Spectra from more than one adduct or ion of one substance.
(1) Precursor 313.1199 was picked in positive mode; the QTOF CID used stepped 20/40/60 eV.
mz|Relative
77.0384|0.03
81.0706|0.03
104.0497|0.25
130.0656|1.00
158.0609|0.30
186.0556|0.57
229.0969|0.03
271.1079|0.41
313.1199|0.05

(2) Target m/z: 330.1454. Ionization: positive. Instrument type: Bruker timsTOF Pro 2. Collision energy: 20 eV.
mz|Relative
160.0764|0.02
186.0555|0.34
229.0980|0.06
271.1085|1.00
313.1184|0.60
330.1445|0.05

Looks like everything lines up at 329.1392 from 313.1199 as [M+H-NH3]+; 329.1381 from 330.1454 as [M+H]+ neutral.
Formula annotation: C17H19N3O4. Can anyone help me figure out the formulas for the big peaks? from the [M+H-NH3]+ precursor, 271.1079 C15H15N2O3+, 186.0556 C11H8NO2+, 158.0609 C10H8NO+, 130.0656 C9H8N+, 77.0384 C6H5+. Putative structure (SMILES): Cc1nc(-c2ccccc2)oc1C(=O)N1CCOCC1CC(N)=O.
